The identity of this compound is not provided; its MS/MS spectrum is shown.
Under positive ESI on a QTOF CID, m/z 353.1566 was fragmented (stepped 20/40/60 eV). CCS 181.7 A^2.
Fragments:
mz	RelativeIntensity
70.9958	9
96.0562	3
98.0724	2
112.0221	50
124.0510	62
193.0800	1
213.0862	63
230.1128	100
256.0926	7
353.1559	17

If [M+H]+ is correct, the neutral compound is 353.1566 - 1.0073 = 352.1493 Da.
Of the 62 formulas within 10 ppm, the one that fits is C15H21FN6OS (+3.3 ppm, RDBE 8).
Fragment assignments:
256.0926 C11H15FN3OS+, loss of C4H7N3
230.1128 C10H17FN3S+, loss of C5H5N3O
213.0862 C10H14FN2S+, loss of C5H8N4O
124.0510 C5H6N3O+, loss of C10H16FN3S
Cleavage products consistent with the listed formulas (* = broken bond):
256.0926 *C(=O)NCC1CC(F)CN1Cc1csc(C)n1
230.1128 *NCC1CC(F)CN1Cc1csc(C)n1
213.0862 *CC1CC(F)CN1Cc1csc(C)n1
124.0510 *C(=O)Nc1ccnn1C
All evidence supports C15H21FN6OS with the connectivity Cc1nc(CN2CC(F)CC2CNC(=O)Nc2ccnn2C)cs1.
